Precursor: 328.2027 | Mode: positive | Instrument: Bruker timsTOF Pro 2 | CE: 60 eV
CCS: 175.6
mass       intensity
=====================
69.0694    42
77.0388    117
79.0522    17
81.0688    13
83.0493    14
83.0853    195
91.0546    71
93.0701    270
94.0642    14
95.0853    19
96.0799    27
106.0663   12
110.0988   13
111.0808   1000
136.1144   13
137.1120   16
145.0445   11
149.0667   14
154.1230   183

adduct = [M+H-CH3OH]+
neutral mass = 359.2209
precursor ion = C19H26N3O2+
fragments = 154.1230 C9H16NO+; 111.0808 C7H11O+; 93.0701 C7H9+; 83.0853 C6H11+; 77.0388 C6H5+
diagnostic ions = 91.0546 = benzyl/tropylium, 77.0388 = phenyl
formula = C20H29N3O3
rdbe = 8
groups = amide, methoxy, urea, benzene ring, pyrrolidine
smiles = CNC(=O)C1CCC(NC(=O)N2CCC(c3ccc(OC)cc3)C2)CC1
